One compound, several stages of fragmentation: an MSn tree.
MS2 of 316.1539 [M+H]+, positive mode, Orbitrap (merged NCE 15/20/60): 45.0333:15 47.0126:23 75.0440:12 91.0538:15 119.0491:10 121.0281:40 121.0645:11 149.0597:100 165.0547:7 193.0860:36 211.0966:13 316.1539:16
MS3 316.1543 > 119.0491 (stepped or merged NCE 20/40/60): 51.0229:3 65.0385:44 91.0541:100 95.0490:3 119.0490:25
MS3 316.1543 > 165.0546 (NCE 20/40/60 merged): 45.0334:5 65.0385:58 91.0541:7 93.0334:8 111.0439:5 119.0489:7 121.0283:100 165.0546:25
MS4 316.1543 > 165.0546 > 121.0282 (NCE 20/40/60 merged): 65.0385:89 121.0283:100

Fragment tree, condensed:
C18H22NO4+ -(C10H15NO3)-> C8H7O+
C18H22NO4+ -(C9H13NO)-> C9H9O3+ -(C2H4O)-> C7H5O2+
formula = C18H21NO4
smiles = CCOCCOc1ccccc1C(=O)Nc1ccccc1OC
